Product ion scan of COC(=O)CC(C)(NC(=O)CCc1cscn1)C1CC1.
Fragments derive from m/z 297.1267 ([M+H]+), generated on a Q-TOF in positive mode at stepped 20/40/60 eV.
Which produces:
1) 140.0170; 999
2) 112.0221; 460
3) 157.0437; 430
4) 81.0700; 381
5) 99.0810; 284
6) 141.0917; 169
7) 79.0543; 161
8) 109.0653; 151
Collision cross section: 169.0
